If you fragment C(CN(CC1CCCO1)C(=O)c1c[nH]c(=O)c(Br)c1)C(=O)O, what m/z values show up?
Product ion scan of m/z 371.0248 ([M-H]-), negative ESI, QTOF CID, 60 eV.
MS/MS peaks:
+++ (over 30%): [78.9189]
++ (5 to 30%): [91.0304,134.0111,148.0282,171.9395,219.0774]
+ (up to 5%): [121.0164,192.0655]
Collision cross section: 178.2
